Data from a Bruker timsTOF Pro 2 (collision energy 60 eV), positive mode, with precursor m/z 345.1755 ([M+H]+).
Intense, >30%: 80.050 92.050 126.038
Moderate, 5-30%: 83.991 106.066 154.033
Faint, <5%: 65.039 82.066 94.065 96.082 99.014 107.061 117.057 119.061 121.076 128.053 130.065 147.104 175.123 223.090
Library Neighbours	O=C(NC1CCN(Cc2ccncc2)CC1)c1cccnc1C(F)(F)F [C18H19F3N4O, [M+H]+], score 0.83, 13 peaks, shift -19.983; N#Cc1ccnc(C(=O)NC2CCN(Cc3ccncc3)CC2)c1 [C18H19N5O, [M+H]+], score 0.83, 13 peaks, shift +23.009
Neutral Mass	344.1671
Formula	C18H24N4OS
Precursor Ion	C18H25N4OS+
Fragments	175.123 C11H15N2+; 154.033 C7H8NOS+; 126.038 C6H8NS+; 121.076 C7H9N2+; 106.066 C7H8N+; 92.050 C6H6N+; 83.991 C3H2NS+; 80.050 C5H6N+
Rdbe	9
Smiles	c1(CN2CCC(NC(=O)c3cnc(CCC)s3)CC2)ccncc1
Name	2-propyl-N-{1-[(pyridin-4-yl)methyl]piperidin-4-yl}-1,3-thiazole-5-carboxamide
